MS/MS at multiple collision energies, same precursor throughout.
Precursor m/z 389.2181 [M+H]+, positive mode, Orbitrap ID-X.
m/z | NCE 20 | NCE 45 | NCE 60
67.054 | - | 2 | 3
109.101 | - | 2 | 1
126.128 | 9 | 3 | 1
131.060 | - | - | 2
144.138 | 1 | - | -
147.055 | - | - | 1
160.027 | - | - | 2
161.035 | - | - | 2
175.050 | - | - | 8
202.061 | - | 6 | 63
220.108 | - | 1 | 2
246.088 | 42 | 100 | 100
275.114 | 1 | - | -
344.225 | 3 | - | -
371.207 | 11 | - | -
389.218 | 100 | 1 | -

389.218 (C20H29N4O4+) dominates at low energy and 246.088 (C12H12N3O3+) at high energy.
Fragments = 371.207 C20H27N4O3+, 246.088 C12H12N3O3+, 202.061 C10H8N3O2+
Formula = C20H28N4O4
Smiles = O=C(NCC1(O)CCCCCC1)Nc1ccc2nc(N3CCOCC3)oc2c1
